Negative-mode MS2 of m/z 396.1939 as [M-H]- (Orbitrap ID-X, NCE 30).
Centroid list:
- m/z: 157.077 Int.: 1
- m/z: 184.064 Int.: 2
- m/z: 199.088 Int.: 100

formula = C22H27N3O4
precursor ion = C22H26N3O4-
fragments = 199.088 C12H11N2O-
rdbe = 11
smiles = Cc1cc(Oc2ccncc2)ccc1NC(=O)NCC12CCC(CO)(CC1)OC2
